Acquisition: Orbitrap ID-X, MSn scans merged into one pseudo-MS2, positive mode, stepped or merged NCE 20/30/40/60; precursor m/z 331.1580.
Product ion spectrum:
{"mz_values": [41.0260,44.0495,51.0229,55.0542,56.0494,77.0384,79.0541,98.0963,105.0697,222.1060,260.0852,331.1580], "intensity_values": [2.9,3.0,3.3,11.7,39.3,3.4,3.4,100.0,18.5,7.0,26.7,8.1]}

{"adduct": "[M+H]+", "candidate_formulas": "C16H24ClFN2O2 (-0.9 ppm), C13H27FO6S (-1.6 ppm), C16H26O5S (+1.9 ppm), C17H22N4OS (-2.1 ppm), C11H21F3N4O4 (-2.3 ppm); 23 CHNOPSFCl formulas within 5 ppm", "formula": "C17H22N4OS", "groups": "tertiary amine, thioether, benzene ring, pyrrolidine", "smiles": "Cc1ccccc1Cc1n[nH]c(SCCN2CCCC2)nc1=O"}
